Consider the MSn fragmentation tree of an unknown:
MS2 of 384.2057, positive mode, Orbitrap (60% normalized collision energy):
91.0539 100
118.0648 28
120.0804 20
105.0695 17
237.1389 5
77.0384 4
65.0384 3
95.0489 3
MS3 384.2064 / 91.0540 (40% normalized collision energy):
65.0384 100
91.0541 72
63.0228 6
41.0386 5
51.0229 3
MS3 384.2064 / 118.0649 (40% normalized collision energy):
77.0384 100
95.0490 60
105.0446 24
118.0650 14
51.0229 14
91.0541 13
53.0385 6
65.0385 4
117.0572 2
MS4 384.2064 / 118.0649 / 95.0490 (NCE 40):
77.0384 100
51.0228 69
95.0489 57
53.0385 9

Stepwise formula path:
C25H26N3O+, minus C18H19N3O gives C7H7+
C25H26N3O+, minus C17H18N2O gives C8H8N+
ADDUCT: [M+H]+
FORMULA: C25H25N3O
SMILES: CC(=NN1C(=O)CN(Cc2ccccc2)C1c1ccc(C)cc1)c1ccccc1
NAME: 1-benzyl-2-(4-methylphenyl)-3-[(1-phenylethylidene)amino]-4-imidazolidinone
